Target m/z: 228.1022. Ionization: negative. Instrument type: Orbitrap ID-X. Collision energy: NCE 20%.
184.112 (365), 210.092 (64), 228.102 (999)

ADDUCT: [M-H]-
FORMULA: C14H15NO2
FRAGMENTS: 210.092 C14H12NO-, 184.112 C13H14N-
RDBE: 8
SMILES: O=C(O)CC1CCCc2c1[nH]c1ccccc21
